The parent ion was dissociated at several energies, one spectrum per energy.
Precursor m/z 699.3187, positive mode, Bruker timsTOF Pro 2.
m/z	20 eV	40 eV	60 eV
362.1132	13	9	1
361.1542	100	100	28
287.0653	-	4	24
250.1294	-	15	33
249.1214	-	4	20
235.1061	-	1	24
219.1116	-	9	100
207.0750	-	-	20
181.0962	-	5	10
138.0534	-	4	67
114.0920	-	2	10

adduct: [2M+Na]+
fragments: 249.1214 C11H18N2NaO3+; 181.0962 C9H13N2O2+; 138.0534 C5H9NNaO2+; 114.0920 C6H12NO+
formula: C17H23FN2O4
smiles: COCC1(C(N)=O)CCCN1C(=O)C(C)(C)Oc1ccc(F)cc1
name: 1-[2-(4-fluorophenoxy)-2-methylpropanoyl]-2-(methoxymethyl)pyrrolidine-2-carboxamide
